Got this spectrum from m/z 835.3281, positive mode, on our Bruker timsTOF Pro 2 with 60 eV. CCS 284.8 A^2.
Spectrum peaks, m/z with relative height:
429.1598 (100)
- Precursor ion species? [2M+Na]+
- Which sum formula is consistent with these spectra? C21H24F2N2O4
- Parent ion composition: C42H48F4N4NaO8+
